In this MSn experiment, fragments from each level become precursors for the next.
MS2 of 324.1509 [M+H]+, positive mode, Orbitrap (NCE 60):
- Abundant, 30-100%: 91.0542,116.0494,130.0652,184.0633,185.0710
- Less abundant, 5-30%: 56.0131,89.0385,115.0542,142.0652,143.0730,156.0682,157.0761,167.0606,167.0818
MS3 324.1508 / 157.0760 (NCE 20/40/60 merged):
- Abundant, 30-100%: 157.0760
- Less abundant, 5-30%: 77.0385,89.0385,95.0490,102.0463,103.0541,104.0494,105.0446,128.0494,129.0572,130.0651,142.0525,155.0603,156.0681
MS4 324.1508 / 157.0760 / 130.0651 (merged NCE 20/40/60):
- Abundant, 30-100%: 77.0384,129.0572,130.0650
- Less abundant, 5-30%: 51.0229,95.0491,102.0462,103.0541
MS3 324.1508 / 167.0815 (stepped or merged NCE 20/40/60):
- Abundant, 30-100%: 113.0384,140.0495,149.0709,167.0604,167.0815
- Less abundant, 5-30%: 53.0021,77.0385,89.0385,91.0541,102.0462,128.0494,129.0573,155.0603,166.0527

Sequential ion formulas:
C19H19FN3O+, minus C9H10FNO gives C10H9N2+, minus CHN gives C9H8N+
1. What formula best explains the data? C19H18FN3O
2. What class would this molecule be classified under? Organic oxygen compounds > Organooxygen compounds > Ethers
3. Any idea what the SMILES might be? Fc1ccccc1CCNCc1cccc(Oc2ncccn2)c1
